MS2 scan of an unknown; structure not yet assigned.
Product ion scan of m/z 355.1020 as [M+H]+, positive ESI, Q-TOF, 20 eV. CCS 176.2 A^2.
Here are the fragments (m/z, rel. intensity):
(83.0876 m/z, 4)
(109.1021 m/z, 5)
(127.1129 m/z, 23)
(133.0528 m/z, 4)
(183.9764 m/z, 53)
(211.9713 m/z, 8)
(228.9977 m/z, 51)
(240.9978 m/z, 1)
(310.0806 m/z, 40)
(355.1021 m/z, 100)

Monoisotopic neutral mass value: 354.0943. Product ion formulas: 310.0806 C15H21BrNO+, 228.9977 C8H10BrN2O+, 211.9713 C8H7BrNO+, 183.9764 C7H7BrN+, 127.1129 C8H15O+. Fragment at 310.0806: C15H21BrNO+. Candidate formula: C16H23BrN2O2. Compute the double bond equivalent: 6. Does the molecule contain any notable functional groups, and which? amide, secondary amine, benzene ring, aryl bromide. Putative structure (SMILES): C1(CC(C)NC(C(N)=O)c2cccc(Br)c2)CCOCC1.
